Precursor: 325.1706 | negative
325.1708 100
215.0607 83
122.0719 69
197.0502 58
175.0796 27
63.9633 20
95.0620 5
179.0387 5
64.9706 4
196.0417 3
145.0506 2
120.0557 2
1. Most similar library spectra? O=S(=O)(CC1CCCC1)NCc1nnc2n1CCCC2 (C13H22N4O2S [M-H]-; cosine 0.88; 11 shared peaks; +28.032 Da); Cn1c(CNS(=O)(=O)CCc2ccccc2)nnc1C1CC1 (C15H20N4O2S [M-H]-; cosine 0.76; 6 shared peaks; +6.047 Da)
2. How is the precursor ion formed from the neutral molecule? [M-H]-
3. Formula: C15H26N4O2S
4. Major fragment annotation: 215.0607 C7H11N4O2S-, 197.0502 C7H9N4OS-, 175.0796 C8H15O2S-, 122.0719 C6H8N3-, 63.9633 O2S-
5. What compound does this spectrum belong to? 2-cyclohexyl-N-({5H,6H,7H,8H-[1,2,4]triazolo[4,3-a]pyridin-3-yl}methyl)ethane-1-sulfonamide
6. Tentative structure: O=S(=O)(CCC1CCCCC1)NCc1nnc2n1CCCC2
7. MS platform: Bruker timsTOF Pro 2
8. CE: 40 eV
9. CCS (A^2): 186.0
